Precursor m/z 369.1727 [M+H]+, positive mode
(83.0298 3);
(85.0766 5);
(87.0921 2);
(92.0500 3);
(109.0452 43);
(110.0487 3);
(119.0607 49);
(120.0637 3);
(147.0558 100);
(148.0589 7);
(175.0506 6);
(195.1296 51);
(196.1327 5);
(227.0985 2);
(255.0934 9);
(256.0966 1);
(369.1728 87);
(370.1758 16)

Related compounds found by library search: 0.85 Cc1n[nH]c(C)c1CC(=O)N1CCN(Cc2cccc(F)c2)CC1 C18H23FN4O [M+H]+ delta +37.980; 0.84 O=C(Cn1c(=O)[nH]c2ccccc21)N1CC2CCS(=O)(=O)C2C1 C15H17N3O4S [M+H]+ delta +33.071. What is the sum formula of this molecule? C20H21FN4O2. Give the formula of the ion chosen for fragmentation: C20H22FN4O2+. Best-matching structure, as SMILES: c1ccc(CN2CCN(C(=O)Cn3c(=O)[nH]c4ccccc43)CC2)cc1F. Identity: 1-(2-{4-[(3-fluorophenyl)methyl]piperazin-1-yl}-2-oxoethyl)-2,3-dihydro-1H-1,3-benzodiazol-2-one. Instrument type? Bruker timsTOF Pro 2. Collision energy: stepped 20/40/60 eV. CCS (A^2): 183.4.
